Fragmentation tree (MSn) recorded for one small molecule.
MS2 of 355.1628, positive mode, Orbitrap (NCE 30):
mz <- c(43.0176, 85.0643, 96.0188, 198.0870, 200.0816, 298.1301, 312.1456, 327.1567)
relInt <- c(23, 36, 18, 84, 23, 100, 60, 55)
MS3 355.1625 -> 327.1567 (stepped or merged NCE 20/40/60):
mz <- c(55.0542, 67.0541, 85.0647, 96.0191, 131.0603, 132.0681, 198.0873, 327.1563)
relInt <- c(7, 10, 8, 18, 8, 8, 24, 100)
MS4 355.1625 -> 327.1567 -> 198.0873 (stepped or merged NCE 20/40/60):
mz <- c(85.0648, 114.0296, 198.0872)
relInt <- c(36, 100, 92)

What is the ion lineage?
C16H19N8O2+ -(N2)-> C16H19N6O2+
adduct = [M+H]+
formula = C16H18N8O2
smiles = Cn1nnnc1-c1cccc(NC(=O)c2cn(CC3(C)COC3)nn2)c1
